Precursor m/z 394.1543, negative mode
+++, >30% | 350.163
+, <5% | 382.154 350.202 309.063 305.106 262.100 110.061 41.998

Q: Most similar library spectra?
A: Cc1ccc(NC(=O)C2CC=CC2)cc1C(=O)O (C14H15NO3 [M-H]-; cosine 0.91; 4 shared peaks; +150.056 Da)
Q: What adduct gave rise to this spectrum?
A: [M-H]-
Q: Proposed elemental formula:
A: C19H26ClN3O4
Q: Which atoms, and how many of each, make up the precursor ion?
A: C19H25ClN3O4-
Q: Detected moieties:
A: carboxylic acid, amide, urea, benzene ring, piperidine, aryl chloride
Q: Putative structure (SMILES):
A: CCC(NC(=O)C1CCN(C(=O)N(C)C)CC1)(C(=O)O)c1ccc(Cl)cc1
Q: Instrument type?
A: Orbitrap ID-X
Q: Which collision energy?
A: NCE 20%
